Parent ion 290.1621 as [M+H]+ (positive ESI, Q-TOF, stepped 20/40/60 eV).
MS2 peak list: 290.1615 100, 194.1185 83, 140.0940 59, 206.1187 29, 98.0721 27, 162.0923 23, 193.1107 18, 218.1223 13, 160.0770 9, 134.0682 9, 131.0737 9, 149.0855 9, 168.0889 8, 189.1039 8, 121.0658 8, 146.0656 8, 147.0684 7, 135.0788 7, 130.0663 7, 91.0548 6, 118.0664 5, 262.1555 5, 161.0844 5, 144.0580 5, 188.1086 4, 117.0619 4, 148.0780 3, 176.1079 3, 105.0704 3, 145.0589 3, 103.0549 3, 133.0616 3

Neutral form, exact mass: 289.1539. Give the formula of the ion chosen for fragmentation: C14H20N5O2+. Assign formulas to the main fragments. 206.1187 C12H16NO2+, 194.1185 C11H16NO2+, 162.0923 C10H12NO+, 160.0770 C10H10NO+, 140.0940 C5H10N5+. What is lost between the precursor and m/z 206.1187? C2H4N4. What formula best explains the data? C14H19N5O2. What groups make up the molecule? methoxy, tertiary amine, benzene ring, morpholine. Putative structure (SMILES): COc1cccc(C2CN(Cc3nnn(C)n3)CCO2)c1.
